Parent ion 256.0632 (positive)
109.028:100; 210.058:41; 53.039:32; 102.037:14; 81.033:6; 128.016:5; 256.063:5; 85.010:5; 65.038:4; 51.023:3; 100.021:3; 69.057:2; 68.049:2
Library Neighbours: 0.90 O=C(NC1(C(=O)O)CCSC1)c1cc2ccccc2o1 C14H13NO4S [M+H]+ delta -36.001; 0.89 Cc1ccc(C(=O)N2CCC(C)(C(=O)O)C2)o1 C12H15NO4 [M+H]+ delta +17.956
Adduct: [M+H]+
Neutral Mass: 255.0565
Formula: C11H13NO4S
Fragments: 210.058 C10H12NO2S+, 128.016 C5H6NOS+, 109.028 C6H5O2+, 102.037 C4H8NS+, 85.010 C4H5S+, 81.033 C5H5O+, 65.038 C5H5+, 53.039 C4H5+
Smiles: N(C(=O)c1occc1C)C1(C(=O)O)CCSC1
Name: 3-(3-Methylfuran-2-carboxamido)tetrahydrothiophene-3-carboxylic acid
Instrument: Orbitrap ID-X, MSn scans merged into one pseudo-MS2
Collision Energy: NCE 20/30/40/60 merged
